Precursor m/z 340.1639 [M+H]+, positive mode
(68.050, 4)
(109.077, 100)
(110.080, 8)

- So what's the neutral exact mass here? 339.1558
- Candidate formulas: C17H20F3N3O (+2.3 ppm), C16H31Cl2NS (+3.5 ppm), C19H21N3O3 (-4.9 ppm), C16H28ClF2NS (-9.7 ppm); 42 CHNOPSFCl formulas within 10 ppm
- Identify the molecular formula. C17H20F3N3O
- Which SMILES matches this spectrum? Cc1c(CN2CCOC(c3ccccc3C(F)(F)F)C2)cnn1C
- Instrument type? Bruker timsTOF Pro 2
- CE: stepped 20/40/60 eV
- Collision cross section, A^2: 175.5
